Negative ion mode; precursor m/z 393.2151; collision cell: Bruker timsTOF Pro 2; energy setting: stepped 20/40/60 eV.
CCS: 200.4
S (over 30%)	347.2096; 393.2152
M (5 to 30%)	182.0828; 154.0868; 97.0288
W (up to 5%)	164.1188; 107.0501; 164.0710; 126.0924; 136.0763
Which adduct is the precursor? [M+HCOO]-
Determine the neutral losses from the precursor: CH2O2 (formic acid from the adduct) to 347.2096
Identify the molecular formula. C18H28N4O3
Give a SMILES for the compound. n1c(C2CCCC2)c(NC(=O)NCC2CC3CC2C(O)C3O)cn1C
